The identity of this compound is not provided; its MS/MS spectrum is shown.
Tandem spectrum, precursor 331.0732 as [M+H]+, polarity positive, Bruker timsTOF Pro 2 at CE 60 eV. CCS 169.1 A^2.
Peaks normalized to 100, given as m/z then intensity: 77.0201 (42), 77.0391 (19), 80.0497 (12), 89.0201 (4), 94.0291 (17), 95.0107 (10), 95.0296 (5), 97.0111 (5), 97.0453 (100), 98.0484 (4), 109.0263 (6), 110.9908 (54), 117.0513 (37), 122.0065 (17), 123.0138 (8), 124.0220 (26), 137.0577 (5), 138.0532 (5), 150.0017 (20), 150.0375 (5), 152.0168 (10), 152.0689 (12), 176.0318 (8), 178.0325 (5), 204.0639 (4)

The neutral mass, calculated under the [M+H]+ assumption, is 331.0732 - 1.0073 = 330.0659 Da.
Mass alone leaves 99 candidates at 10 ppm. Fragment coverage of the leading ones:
C9H11FN8O3S +0.1 ppm, 100%
C11H14F4N2O3S -0.6 ppm, 99%
C7H13F3N8S2 +0.8 ppm, 99%
C13H12F2N2O6 -1.3 ppm, 100%
C14H13F3N2O2S +2.8 ppm, 100%
Tie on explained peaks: C14H13F3N2O2S vs C13H12F2N2O6. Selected C14H13F3N2O2S at +2.8 ppm, RDBE 8.
Explaining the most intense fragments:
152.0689 C6H9F3N+, loss of C8H5NO2S
152.0168 C7H6NOS+, loss of C7H8F3NO
124.0220 C6H6NS+, loss of C8H8F3NO2
117.0513 C6H7F2+, loss of C8H7FN2O2S
97.0453 C6H6F+, loss of C8H8F2N2O2S
80.0497 C5H6N+, loss of C9H8F3NO2S
77.0201 C3H3F2+, loss of C11H11FN2O2S
Substructure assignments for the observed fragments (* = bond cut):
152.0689 *N1CCCC(C(F)(F)F)C1
152.0168 *c1cnc(-c2ccco2)s1
80.0497 *C1CCCN(*)C1
Hence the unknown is c1coc(-c2ncc(C(=O)N3CCCC(C(F)(F)F)C3)s2)c1, corresponding to C14H13F3N2O2S.
